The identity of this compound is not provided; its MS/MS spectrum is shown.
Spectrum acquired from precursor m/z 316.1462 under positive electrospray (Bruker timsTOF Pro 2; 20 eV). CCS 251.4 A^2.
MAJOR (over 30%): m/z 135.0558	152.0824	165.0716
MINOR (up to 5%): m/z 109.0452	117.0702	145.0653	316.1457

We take [M+H]+, so the intact neutral weighs 316.1462 - 1.0073 = 315.1389 Da.
34 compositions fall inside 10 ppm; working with C17H18FN3O2 (+2.0 ppm; RDBE 10).
Product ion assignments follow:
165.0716 C10H10FO+, loss of C7H9N3O
135.0558 C7H7N2O+, loss of C10H12FNO
Bond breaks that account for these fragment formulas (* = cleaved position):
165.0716 *C1CCCOc2c(F)cccc21
135.0558 *C(=O)c1cc2n(n1)CCC2
Annotated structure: N-(9-fluoro-2,3,4,5-tetrahydro-1-benzoxepin-5-yl)-4H,5H,6H-pyrrolo[1,2-b]pyrazole-2-carboxamide (C17H18FN3O2), C1CCc2cc(C(=O)NC3CCCOc4c(F)cccc43)nn21
Without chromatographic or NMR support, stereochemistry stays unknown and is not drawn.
